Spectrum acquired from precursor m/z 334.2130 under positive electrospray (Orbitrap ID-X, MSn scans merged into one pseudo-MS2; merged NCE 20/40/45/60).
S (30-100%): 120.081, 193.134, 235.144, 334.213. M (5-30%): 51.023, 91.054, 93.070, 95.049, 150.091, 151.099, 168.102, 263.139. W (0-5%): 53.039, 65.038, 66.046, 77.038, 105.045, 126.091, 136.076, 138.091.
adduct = [M+H]+
neutral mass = 333.2052
precursor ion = C18H28N3O3+
fragments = 235.144 C13H19N2O2+; 193.134 C11H17N2O+; 168.102 C9H14NO2+; 150.091 C9H12NO+; 120.081 C8H10N+
formula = C18H27N3O3
rdbe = 7
groups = amide; methoxy; tertiary amine; pyridine; morpholine; pyrrolidine
smiles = COc1c(C)cnc(CN2CCOC(C(=O)N3CCCC3)C2)c1C
